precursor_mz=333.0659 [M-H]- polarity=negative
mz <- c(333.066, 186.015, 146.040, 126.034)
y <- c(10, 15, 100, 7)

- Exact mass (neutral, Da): 334.0729
- Molecular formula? C17H10F4N2O
- In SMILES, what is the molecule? O=C(Nc1ccc(C(F)(F)F)cc1)c1cc(F)cc2cccnc12
- Instrument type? Bruker timsTOF Pro 2
- Collision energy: 40 eV
- CCS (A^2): 174.5
